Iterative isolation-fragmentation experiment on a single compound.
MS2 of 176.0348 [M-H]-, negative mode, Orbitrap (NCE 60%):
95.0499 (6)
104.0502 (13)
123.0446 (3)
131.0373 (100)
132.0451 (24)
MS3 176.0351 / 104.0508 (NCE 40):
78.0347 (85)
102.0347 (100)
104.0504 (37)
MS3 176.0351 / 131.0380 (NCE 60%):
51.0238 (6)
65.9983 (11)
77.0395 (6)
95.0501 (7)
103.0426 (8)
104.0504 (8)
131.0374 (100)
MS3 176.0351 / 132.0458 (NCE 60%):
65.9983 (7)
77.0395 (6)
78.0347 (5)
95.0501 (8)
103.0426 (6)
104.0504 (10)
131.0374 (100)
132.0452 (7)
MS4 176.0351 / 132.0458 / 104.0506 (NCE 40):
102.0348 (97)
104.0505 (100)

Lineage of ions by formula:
C9H6NO3-, minus C2O3 gives C7H6N-
C9H6NO3-, minus CHO2 gives C8H5NO-
C9H6NO3-, minus CO2 gives C8H6NO-, minus CO gives C7H6N-
FORMULA: C9H7NO3
SMILES: c1[nH]c2cc(O)ccc2c1C(=O)O
